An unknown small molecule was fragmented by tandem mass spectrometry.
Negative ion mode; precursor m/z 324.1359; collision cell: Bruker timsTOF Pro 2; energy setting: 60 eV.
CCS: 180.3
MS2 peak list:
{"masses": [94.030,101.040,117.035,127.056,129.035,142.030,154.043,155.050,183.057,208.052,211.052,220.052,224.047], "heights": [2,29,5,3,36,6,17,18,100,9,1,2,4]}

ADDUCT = [M-H]-
NEUTRAL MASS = 325.1426
PRECURSOR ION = C18H18N3O3-
FRAGMENTS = 224.047 C12H6N3O2-; 208.052 C12H6N3O-; 183.057 C11H7N2O-; 117.035 C8H5O-; 101.040 C8H5-
FORMULA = C18H19N3O3
RDBE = 11
GROUPS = amide; alcohol; benzene ring; furan; pyrazole
SMILES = O=C(NCC1(CO)CCC1)c1c[nH]nc1-c1cc2ccccc2o1
